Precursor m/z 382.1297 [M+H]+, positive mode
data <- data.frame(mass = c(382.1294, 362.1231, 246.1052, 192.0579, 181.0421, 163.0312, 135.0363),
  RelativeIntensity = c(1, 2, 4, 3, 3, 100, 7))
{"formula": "C17H15F4N5O", "rdbe": "11", "groups": "amide, pyridine, piperidine, imidazole, pyrazole, trifluoromethyl, aryl fluoride", "name": "1-{3-fluoroimidazo[1,2-a]pyridine-2-carbonyl}-4-[3-(trifluoromethyl)-1H-pyrazol-1-yl]piperidine", "smiles": "O=C(c1nc2ccccn2c1F)N1CCC(n2ccc(C(F)(F)F)n2)CC1", "instrument": "Bruker timsTOF Pro 2", "collision_energy": "40 eV", "ccs": "172.8"}
